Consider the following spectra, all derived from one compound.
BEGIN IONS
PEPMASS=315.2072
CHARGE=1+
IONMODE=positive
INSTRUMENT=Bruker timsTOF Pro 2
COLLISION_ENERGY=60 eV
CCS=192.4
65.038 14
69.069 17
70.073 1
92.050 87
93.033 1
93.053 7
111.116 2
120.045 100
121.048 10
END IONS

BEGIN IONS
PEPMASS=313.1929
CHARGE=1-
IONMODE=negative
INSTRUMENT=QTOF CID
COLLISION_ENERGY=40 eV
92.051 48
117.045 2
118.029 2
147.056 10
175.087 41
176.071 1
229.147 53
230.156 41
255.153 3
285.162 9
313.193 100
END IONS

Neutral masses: 314.1999 from 315.2072 as [M+H]+; 314.2002 from 313.1929 as [M-H]-.
FORMULA	C19H26N2O2
FRAGMENTS	from the [M-H]- precursor, 230.156 C15H20NO-; 229.147 C15H19NO-; 175.087 C10H11N2O-; 147.056 C8H7N2O-; 92.051 C6H6N-
SMILES	c1cc(NC(=O)C2CCCC(C)(C)C2)ccc1C(=O)NC1CC1
